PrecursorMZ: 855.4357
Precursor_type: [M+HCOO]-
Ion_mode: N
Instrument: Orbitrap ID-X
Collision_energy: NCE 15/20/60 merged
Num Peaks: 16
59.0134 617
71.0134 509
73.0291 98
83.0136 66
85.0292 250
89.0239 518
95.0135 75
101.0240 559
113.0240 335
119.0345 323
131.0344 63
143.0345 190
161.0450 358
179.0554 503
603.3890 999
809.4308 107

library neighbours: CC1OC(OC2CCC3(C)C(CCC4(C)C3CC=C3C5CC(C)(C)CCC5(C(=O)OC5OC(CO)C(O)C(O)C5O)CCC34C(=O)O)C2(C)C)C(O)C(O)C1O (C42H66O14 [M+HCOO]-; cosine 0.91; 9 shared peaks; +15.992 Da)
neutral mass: 810.4402
formula: C42H66O15
class: Lipids and lipid-like molecules > Prenol lipids > Terpene glycosides
np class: Terpenoids / Triterpenoids / Ursane and Taraxastane triterpenoids
smiles: OC1C(O)C(CO)OC(OC2CCC3(C)C(CCC4(C)C3CC=C3C5C(C)C(C)CCC5(C(=O)OC5OC(CO)C(O)C(O)C5O)CCC34C(=O)O)C2(C)C)C1O
main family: Rubiaceae
